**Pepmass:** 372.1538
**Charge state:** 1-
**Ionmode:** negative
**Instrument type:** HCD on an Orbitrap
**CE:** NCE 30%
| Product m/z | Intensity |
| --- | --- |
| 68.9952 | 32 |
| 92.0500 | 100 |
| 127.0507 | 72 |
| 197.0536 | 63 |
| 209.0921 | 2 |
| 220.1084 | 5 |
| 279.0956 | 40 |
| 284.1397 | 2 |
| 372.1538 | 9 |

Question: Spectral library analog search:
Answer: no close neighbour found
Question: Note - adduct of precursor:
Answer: [M-H]-
Question: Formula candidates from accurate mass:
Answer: C16H33Cl2NO2S (+0.5 ppm), C17H22F3N3O3 (-0.7 ppm), C15H27N5O2S2 (+1.2 ppm); 39 CHNOPSFCl formulas within 5 ppm
Question: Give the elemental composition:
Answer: C17H22F3N3O3
Question: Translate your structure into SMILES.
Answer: CC(C)(NC(=O)C(F)(F)F)C(=O)N1CCC(O)(Cc2ccccn2)CC1
